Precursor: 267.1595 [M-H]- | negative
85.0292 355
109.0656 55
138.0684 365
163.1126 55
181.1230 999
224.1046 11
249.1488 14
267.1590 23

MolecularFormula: C15H24O4. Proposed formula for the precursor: C15H23O4-. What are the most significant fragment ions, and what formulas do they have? 181.1230 C11H17O2-, 138.0684 C8H10O2-, 85.0292 C4H5O2-. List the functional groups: carboxylic acid; ketone. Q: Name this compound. Acoric acid. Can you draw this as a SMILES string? CC(C)C(=O)C1(C(C)CC(=O)O)CCC(C)C(=O)C1. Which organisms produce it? Solanum lycopersicum. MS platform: Orbitrap ID-X. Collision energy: 30% (normalized).
